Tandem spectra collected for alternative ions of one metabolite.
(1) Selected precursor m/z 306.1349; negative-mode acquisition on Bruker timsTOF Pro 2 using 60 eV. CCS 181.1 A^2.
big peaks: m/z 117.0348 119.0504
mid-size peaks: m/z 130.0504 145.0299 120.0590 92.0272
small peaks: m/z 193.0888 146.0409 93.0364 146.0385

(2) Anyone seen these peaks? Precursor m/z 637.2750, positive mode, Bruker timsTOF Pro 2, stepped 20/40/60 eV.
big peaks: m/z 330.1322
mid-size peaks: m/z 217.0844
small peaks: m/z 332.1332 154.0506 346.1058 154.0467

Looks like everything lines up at 307.1422 from 306.1349 as [M-H]-, 307.1429 from 637.2750 as [2M+Na]+ neutral.
Question: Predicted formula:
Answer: C16H21NO5
Question: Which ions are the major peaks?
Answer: from the [M-H]- precursor, 145.0299 C9H5O2-, 130.0504 C5H8NO3-, 120.0590 C8H8O-, 119.0504 C8H7O-, 117.0348 C8H5O-
Question: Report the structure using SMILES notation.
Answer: CCOc1ccc(CCC(=O)N2CCOCC2C(=O)O)cc1
